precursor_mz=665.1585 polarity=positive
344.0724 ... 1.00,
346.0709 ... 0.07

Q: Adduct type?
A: [2M+Na]+
Q: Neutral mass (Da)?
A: 321.0835
Q: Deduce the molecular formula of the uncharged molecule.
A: C16H16FNO3S
Q: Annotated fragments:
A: 344.0724 C16H16FNNaO3S+
Q: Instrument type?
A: Bruker timsTOF Pro 2
Q: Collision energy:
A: stepped 20/40/60 eV
Q: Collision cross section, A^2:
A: 248.3
